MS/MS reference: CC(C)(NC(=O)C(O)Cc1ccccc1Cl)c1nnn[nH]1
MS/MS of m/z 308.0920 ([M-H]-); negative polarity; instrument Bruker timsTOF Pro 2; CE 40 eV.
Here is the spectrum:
above 30% of base peak: 72.009 [C2H2NO2-] 81.046 109.052 [C4H5N4-] 125.016 [C7H6Cl-]
5-30%: 126.078 [C4H8N5-] 180.022 [C9H7ClNO-]
below 5%: 98.072 182.069 [C6H8N5O2-]
CCS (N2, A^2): 168.7
